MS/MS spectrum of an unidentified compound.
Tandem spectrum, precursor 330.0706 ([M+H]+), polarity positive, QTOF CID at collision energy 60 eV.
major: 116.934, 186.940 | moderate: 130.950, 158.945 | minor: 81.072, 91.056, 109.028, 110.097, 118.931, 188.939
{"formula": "C14H20BrNO3", "groups": "amide; alcohol; furan; aryl bromide", "smiles": "Cc1oc(Br)cc1C(=O)N1CCCC(CCO)CC1"}
